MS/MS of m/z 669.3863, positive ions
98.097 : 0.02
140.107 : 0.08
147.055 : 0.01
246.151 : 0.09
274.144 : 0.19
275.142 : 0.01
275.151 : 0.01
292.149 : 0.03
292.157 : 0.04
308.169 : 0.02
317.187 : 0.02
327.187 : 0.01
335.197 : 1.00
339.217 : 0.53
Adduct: [2M+H]+. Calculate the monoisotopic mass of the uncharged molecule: 334.1893. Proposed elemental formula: C18H26N2O4. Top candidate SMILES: CC1CCN(C(=O)COc2ccc(CC(=O)NCCO)cc2)CC1. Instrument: Bruker timsTOF Pro 2. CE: 20/40/60 eV combined. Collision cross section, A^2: 252.5.
